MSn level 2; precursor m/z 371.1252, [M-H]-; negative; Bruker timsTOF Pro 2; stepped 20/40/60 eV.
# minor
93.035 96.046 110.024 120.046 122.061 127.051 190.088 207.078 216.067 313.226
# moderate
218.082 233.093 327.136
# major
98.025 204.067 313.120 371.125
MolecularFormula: C19H20N2O6. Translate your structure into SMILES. O=C(O)COc1cccc(CNC(=O)C2CC(=O)N(Cc3ccco3)C2)c1.
